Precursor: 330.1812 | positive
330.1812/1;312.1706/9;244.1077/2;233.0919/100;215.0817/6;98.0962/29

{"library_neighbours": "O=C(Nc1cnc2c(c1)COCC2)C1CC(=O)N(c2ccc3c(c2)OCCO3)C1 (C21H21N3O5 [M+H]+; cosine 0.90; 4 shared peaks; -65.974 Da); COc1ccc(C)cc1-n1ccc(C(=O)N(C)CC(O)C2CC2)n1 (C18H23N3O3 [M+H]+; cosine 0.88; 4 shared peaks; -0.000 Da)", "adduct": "[M+H]+", "formula": "C18H23N3O3", "smiles": "COc1ccc(C)cc1-n1cnc(C(=O)N2CCCC2(C)CO)c1", "instrument": "Orbitrap ID-X", "collision_energy": "NCE 30%"}
